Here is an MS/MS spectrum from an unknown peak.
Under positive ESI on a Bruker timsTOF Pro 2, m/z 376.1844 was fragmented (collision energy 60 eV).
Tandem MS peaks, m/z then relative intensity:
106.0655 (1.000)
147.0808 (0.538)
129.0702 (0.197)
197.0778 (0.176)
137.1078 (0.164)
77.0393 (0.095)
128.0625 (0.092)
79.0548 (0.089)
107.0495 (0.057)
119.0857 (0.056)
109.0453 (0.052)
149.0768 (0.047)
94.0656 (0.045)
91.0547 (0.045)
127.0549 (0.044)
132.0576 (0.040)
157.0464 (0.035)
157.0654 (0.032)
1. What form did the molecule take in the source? [M+H]+
2. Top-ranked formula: C20H23F2N3O2
3. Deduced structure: Cc1ccc(CN(C)C(=O)NC2CCCc3cc(OC(F)F)ccc32)nc1
